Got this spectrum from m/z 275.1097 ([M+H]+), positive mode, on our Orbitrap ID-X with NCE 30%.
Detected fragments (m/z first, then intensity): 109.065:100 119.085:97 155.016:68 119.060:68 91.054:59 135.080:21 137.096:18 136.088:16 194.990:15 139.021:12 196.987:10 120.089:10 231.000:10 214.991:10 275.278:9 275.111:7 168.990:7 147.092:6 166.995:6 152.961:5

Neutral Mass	274.1028
Precursor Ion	C16H19O2S+
Fragments	155.016 C7H7O2S+, 139.021 C7H7OS+, 119.085 C9H11+, 91.054 C7H7+
Formula	C16H18O2S
Rdbe	8
Class	Benzene and substituted derivatives / Toluenes
Groups	sulfone; benzene ring
Smiles	Cc1ccc(S(=O)(=O)c2c(C)cc(C)cc2C)cc1
